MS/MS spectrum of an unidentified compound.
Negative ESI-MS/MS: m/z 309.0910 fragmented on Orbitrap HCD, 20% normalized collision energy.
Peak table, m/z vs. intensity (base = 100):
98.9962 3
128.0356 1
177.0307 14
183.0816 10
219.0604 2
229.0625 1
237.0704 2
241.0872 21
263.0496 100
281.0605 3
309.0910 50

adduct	[M-H]-
formula	C14H18N2O4S
smiles	CCOC(=O)CNC(=O)c1ccnc(OC2CCSC2)c1
